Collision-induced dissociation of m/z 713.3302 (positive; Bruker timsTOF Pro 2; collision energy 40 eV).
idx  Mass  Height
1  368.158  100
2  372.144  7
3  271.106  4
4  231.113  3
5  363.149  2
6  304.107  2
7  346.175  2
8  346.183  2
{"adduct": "[2M+Na]+", "formula": "C18H23N3O4", "smiles": "CCCn1c(=O)n(CCC(=O)N2CCCC2C(=O)O)c2ccccc21", "name": "(2R)-1-[3-(2-oxo-3-propyl-2,3-dihydro-1H-1,3-benzodiazol-1-yl)propanoyl]pyrrolidine-2-carboxylic acid"}
